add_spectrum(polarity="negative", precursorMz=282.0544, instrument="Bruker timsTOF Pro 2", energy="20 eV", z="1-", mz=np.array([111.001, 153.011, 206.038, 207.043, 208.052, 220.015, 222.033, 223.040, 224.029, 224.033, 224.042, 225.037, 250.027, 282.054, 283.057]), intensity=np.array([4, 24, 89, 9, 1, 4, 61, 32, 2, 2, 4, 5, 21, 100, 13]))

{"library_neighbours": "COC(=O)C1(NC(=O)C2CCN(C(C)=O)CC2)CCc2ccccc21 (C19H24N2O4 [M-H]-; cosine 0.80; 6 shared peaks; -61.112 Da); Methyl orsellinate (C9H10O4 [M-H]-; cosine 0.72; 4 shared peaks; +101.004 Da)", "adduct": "[M-H]-", "candidate_formulas": "C13H14ClNO4 (+1.9 ppm), C10H11FN5O2P (-6.2 ppm), C13H15Cl2N3 (-9.3 ppm); 39 CHNOPSFCl formulas within 10 ppm", "formula": "C13H14ClNO4", "fragments": "223.040 C11H10ClNO2-, 222.033 C11H9ClNO2-, 206.038 C11H9ClNO-", "groups": "ester, amide, methoxy, benzene ring, aryl chloride", "smiles": "COC(=O)C1(NC(=O)c2ccc(Cl)cc2)CCOC1", "name": "methyl 3-(4-chlorobenzamido)oxolane-3-carboxylate"}
